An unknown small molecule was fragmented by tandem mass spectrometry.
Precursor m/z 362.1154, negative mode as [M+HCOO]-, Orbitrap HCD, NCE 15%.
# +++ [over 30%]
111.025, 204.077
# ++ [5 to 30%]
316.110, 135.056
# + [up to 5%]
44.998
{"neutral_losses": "CH2O2 (formic acid from the adduct) to 316.110", "formula": "C16H16FN3O3", "smiles": "NC(=O)c1cccc(NC(=O)NCCOc2ccc(F)cc2)c1"}
